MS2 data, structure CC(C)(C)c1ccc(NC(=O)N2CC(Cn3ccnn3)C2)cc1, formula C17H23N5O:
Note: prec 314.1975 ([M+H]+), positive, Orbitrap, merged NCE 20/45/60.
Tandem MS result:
#m/z Abundance label
314.198 999 C17H24N5O+
134.096 172 C9H12N+
165.077 81 C7H9N4O+
70.065 70 C4H8N+
56.049 65 C3H6N+
57.070 63 C4H9+
149.071 43 C8H9N2O+
122.071 42 C6H8N3+
162.128 39
160.076 36 C10H10NO+
150.128 33 C10H16N+
139.098 33 C6H11N4+
